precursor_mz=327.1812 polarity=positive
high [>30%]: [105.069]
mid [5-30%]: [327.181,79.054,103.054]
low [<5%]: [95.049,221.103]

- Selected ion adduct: [M+H]+
- Chemical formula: C18H22N4O2
- Fragment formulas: 105.069 C8H9+, 103.054 C8H7+, 79.054 C6H7+
- Which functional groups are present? amide, benzene ring, morpholine, pyrimidine
- Structure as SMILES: Cc1ccccc1CN(C)C(=O)c1ccnc(N2CCOCC2)n1
- Instrument: Orbitrap ID-X
- Which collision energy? stepped or merged NCE 20/30/60
